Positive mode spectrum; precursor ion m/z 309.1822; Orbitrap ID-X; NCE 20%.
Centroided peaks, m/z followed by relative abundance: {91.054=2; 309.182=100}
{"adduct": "[M+H]+", "neutral_mass": "308.1749", "formula": "C17H20N6", "groups": "benzene ring; piperidine; pyrimidine", "name": "3H-[1,2,3]Triazolo[4,5-d]pyrimidine, 7-(4-methyl-1-piperidinyl)-3-(phenylmethyl)-", "smiles": "CC1CCN(c2ncnc3c2nnn3Cc2ccccc2)CC1"}
